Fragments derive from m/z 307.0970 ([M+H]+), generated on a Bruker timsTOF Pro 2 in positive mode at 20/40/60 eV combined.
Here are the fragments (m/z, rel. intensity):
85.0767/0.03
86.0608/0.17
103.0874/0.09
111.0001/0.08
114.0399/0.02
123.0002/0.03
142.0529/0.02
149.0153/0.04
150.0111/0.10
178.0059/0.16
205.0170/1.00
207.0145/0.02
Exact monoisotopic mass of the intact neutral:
306.0884
Precursor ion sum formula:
C14H16ClN4O2+
Main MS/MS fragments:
205.0170 C10H6ClN2O+, 111.0001 C6H4Cl+, 103.0874 C4H11N2O+, 86.0608 C4H8NO+, 85.0767 C4H9N2+
Which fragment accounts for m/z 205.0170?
C10H6ClN2O+
Which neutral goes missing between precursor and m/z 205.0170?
C4H10N2O
Top-ranked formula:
C14H15ClN4O2
Compute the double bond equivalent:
9
Which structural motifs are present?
amide, benzene ring, pyrazole, aryl chloride
Annotation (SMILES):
NC(=O)CCCNC(=O)c1c[nH]nc1-c1cccc(Cl)c1
